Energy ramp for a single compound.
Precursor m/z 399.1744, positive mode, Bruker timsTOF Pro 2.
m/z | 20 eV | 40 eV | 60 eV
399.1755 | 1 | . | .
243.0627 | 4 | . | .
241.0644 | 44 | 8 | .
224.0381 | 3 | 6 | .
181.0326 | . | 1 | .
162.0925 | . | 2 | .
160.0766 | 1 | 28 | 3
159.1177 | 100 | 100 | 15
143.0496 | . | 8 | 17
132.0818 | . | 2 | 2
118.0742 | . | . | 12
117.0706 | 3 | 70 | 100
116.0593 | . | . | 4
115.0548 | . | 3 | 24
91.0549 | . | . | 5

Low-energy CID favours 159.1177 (C12H15+), whereas high-energy CID favours 117.0706 (C9H9+).
1. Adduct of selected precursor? [M+H]+
2. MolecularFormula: C22H26N2O3S
3. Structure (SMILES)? CC(C)c1ccc2c(c1)C(NC(=O)c1cc3c(c(S(N)(=O)=O)c1)CCC3)CC2
